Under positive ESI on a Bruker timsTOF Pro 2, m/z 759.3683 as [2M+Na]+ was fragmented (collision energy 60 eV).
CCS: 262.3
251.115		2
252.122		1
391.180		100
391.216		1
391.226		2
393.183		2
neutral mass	368.1900
formula	C22H25FN2O2
precursor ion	C44H50F2N4NaO4+
fragments	391.180 C22H25FN2NaO2+
groups	lactam, methoxy, aniline nitrogen, benzene ring, aryl fluoride
smiles	COc1ccc(CN2CC(CCN3CCCC3=O)c3ccccc32)cc1F
